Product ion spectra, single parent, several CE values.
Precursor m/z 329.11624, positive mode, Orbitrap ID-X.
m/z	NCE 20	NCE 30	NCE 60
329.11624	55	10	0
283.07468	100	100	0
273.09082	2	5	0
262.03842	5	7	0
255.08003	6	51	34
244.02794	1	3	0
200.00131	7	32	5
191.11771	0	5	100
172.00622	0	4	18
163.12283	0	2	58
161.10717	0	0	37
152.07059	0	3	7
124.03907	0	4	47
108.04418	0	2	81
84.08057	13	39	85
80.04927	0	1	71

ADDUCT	[M+H]+
FORMULA	C14H20N2O5S
SMILES	CCOC(=O)Cn1cc(S(=O)(=O)N2CCCCC2)ccc1=O
NAME	ETHYL 2-[2-OXO-5-(PIPERIDINE-1-SULFONYL)-1,2-DIHYDROPYRIDIN-1-YL]ACETATE
